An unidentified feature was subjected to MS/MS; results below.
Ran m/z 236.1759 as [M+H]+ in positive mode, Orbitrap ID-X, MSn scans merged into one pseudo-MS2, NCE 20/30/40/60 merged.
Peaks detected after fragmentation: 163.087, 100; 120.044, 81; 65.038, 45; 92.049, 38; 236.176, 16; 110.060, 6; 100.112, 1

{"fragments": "163.087 C9H11N2O+; 120.044 C7H6NO+; 110.060 C6H8NO+; 92.049 C6H6N+; 65.038 C5H5+", "neutral_losses": "C4H11N (diethylamine) to 163.087", "formula": "C13H21N3O", "class": "Benzoic acids and derivatives", "name": "Procainamide", "smiles": "O=C(NCCN(CC)CC)c1ccc(N)cc1"}
